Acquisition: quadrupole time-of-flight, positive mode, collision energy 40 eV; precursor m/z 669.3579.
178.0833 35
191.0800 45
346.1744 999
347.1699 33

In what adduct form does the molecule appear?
[2M+Na]+
Neutral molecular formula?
C16H25N3O4
Which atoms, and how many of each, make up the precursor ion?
C32H50N6NaO8+
Formula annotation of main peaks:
346.1744 C16H25N3NaO4+, 178.0833 C8H13NNaO2+
Total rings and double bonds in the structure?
6
SMILES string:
CC(C)(C)n1cc(C(=O)N(CCC(=O)O)C2CCOCC2)cn1
